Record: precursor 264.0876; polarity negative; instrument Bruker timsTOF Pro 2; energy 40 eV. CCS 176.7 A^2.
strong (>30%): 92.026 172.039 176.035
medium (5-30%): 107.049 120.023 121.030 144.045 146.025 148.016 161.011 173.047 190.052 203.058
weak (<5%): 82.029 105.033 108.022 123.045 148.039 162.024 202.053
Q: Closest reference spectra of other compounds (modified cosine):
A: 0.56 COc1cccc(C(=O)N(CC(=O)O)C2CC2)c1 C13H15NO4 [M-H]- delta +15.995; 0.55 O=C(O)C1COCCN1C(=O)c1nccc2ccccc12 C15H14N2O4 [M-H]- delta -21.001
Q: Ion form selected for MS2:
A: [M-H]-
Q: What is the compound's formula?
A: C13H15NO5
Q: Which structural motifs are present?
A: carboxylic acid, amide, methoxy, benzene ring
Q: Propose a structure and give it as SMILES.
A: COc1ccc(C(=O)NC2(C(=O)O)CC2)c(OC)c1
